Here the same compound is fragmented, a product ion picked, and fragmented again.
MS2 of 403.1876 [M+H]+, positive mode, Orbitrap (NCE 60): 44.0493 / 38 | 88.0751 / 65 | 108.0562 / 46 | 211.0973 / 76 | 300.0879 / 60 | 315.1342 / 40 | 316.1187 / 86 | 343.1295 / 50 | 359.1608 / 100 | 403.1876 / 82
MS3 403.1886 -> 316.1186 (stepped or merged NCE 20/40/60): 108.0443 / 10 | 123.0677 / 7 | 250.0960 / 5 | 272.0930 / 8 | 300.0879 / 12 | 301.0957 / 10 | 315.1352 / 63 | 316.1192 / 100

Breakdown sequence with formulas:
C22H23N6O2+ -(C4H9NO)-> C18H14N5O+
Formula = C22H22N6O2
Smiles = COc1ccc(Nc2nc(N3CCOCC3)c3cnn(-c4ccccc4)c3n2)cc1
